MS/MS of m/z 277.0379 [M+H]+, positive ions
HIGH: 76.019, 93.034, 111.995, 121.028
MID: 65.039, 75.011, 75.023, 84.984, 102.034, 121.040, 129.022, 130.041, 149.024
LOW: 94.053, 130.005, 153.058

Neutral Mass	276.0302
Formula	C13H9ClN2O3
Smiles	N(C(=O)c1ccccc1C(=O)O)c1ccc(Cl)cn1
Instrument	Bruker timsTOF Pro 2
Collision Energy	60 eV
Ccs	154.7
